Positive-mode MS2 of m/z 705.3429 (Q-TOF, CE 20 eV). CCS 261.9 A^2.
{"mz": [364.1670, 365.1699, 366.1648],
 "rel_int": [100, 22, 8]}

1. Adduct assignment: [2M+Na]+
2. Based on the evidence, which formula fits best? C16H27N3O3S
